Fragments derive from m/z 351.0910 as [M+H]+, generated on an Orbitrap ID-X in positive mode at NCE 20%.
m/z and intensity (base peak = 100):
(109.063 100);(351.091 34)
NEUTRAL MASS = 350.0837
CANDIDATE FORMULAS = C18H14N4O2S (-0.1 ppm), C16H8F2N8 (-0.8 ppm), C10H18N6O4S2 (+1.8 ppm), C15H21ClFO4P (-3.7 ppm); 56 CHNOPSFCl formulas within 5 ppm
FORMULA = C18H14N4O2S
CLASS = Benzenoids > Benzene and substituted derivatives > Biphenyls and derivatives
GROUPS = nitrile, sulfonamide, benzene ring, pyridine
SMILES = N#Cc1ccc(-c2ccc(S(=O)(=O)Nc3cccc(N)n3)cc2)cc1
